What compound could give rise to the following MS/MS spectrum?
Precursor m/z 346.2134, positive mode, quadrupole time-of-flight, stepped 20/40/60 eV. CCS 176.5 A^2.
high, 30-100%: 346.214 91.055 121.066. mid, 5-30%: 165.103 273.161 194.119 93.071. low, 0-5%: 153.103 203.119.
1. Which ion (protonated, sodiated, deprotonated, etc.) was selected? [M+H]+
2. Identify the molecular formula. C19H27N3O3
3. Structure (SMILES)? COc1ccccc1CN(CCO)CC1CCOC1c1nccn1C
4. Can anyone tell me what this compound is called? 2-{[(2-methoxyphenyl)methyl]({[(2R,3S)-2-(1-methyl-1H-imidazol-2-yl)oxolan-3-yl]methyl})amino}ethan-1-ol
